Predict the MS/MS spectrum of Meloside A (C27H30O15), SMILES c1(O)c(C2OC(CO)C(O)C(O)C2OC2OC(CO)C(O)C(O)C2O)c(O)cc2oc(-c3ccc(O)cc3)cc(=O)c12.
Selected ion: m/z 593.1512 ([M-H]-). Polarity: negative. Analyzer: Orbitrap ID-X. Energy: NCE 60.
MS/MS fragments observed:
- major: 293.0446 [C17H9O5-], 59.0132 [C2H3O2-]
- moderate: 311.0553 [C17H11O6-], 283.0603 [C16H11O5-], 282.0526 [C16H10O5-], 281.0448 [C16H9O5-], 269.0447 [C15H9O5-], 101.0238 [C4H5O3-], 89.0238 [C3H5O3-], 71.0132 [C3H3O2-]
- minor: 335.0551 [C19H11O6-], 323.0554 [C18H11O6-], 295.0603 [C17H11O5-], 175.0029 [C9H3O4-], 113.0238 [C5H5O3-], 85.0289 [C4H5O2-]
